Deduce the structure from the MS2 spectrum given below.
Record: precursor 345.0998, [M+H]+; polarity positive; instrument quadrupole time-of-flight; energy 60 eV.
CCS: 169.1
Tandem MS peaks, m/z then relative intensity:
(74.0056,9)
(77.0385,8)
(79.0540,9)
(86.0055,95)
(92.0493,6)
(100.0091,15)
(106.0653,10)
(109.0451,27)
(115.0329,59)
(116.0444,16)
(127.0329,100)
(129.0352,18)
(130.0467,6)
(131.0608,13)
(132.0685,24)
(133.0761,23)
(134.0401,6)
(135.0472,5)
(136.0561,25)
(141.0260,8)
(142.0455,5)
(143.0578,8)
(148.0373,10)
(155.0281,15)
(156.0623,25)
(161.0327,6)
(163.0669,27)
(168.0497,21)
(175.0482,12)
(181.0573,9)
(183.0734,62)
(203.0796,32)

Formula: C14H15F3N4OS. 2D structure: CN(C(=O)Cn1nc(C(F)(F)F)c2c1CCCC2)c1nccs1.
